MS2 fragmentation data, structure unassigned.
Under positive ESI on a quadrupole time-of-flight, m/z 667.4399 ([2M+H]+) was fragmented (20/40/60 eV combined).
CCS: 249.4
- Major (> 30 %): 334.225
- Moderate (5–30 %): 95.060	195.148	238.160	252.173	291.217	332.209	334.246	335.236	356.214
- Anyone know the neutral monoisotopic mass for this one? 333.2165
- What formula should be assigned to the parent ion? C34H55N10O4+
- What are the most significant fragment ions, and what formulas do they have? 334.225 C17H28N5O2+; 332.209 C17H26N5O2+; 195.148 C11H19N2O+; 95.060 C5H7N2+
- Looking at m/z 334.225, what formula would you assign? C17H28N5O2+
- Identify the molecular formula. C17H27N5O2
- Hydrogen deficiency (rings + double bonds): 7
- Substructures: amide; urea; piperidine; pyrrolidine; pyrazole
- Enter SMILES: Cn1cc(CNC(=O)N2CCC(CC(=O)N3CCCC3)CC2)cn1
